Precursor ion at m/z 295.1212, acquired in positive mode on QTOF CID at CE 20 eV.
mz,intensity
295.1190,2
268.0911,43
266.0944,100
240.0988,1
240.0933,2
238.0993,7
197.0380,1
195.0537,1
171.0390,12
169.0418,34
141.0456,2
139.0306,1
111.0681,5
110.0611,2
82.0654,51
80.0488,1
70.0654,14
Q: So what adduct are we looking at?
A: [M+H]+
Q: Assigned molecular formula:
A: C15H19ClN2O2
Q: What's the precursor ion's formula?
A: C15H20ClN2O2+
Q: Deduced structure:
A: Cc1cc(OCC(=O)NC2C3CNCC32)cc(C)c1Cl
